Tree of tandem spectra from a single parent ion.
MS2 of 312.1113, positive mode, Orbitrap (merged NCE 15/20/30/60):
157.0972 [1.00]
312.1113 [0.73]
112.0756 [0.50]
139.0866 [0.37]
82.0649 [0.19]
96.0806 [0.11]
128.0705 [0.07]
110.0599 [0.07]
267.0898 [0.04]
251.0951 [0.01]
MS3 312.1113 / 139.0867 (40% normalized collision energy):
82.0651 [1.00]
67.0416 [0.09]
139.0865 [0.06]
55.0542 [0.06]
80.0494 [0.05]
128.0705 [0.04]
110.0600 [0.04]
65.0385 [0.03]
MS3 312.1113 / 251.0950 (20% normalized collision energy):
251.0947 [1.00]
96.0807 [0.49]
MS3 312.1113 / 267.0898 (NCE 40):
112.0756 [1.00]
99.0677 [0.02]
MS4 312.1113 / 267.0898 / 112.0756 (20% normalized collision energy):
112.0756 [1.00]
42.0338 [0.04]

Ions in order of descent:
C14H19ClN3O3+, minus C7H8ClNO2 gives C7H11N2O+
C14H19ClN3O3+, minus CH3NO2 gives C13H16ClN2O+
C14H19ClN3O3+, minus CH3NO gives C13H16ClN2O2+, minus C7H6ClNO gives C6H10NO+
By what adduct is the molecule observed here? [M+H]+. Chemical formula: C14H18ClN3O3. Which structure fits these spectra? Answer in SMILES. NC(=O)C1(O)CCCN(CC(=O)Nc2ccccc2Cl)C1.
